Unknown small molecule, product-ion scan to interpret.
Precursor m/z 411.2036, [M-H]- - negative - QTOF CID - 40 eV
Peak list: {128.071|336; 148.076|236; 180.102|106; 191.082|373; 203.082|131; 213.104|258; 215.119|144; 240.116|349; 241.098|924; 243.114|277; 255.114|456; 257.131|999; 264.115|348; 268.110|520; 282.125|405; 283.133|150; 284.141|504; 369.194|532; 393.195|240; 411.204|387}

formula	C22H28N4O4
smiles	CC(=O)Nc1cccc(C(=O)N2CCCCC2c2nnc(C3CCOCC3)o2)c1C
